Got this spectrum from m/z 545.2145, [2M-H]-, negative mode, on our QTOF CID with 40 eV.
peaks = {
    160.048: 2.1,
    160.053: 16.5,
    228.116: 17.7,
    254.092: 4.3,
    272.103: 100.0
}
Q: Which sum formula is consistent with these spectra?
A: C14H15N3O3
Q: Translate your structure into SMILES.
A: O=C(O)C1CCN(c2nc3ccccc3c(=O)[nH]2)CC1
Q: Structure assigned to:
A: 1-(4-oxo-3,4-dihydroquinazolin-2-yl)piperidine-4-carboxylic acid
